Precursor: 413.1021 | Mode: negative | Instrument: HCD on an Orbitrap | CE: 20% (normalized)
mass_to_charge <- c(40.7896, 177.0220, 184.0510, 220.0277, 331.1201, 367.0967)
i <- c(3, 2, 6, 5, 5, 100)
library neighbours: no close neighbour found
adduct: [M+HCOO]-
formula: C19H17ClN4O2
precursor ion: C20H18ClN4O4-
smiles: NC(=O)CC(NC(=O)c1cn[nH]c1-c1ccccc1Cl)c1ccccc1
